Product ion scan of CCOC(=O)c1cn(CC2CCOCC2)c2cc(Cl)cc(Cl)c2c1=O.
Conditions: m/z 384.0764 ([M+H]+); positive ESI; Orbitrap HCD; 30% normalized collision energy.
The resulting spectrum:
384.077 91
356.045 962
338.035 357
99.080 999
81.070 64
69.070 68
57.033 33
43.018 26
